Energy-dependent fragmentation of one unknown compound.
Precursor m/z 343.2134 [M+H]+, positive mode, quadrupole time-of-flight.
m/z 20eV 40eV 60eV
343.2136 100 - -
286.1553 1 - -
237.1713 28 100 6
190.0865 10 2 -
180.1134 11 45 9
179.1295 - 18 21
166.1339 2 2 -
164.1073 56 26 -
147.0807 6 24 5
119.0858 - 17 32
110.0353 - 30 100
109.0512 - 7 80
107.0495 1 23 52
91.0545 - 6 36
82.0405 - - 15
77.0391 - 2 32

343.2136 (C19H27N4O2+) is most intense at low collision energy but is overtaken by 110.0353 (C4H4N3O+) at high collision energy.
fragments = 237.1713 C12H21N4O+; 180.1134 C9H14N3O+; 179.1295 C9H15N4+; 164.1073 C10H14NO+; 147.0807 C10H11O+; 119.0858 C9H11+; 110.0353 C4H4N3O+; 109.0512 C4H5N4+
formula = C19H26N4O2
smiles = CC(C)CCn1ccc(NC(=O)N2Cc3ccccc3OCC2C)n1
name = 3-methyl-N-[1-(3-methylbutyl)-1H-pyrazol-3-yl]-2,3,4,5-tetrahydro-1,4-benzoxazepine-4-carboxamide
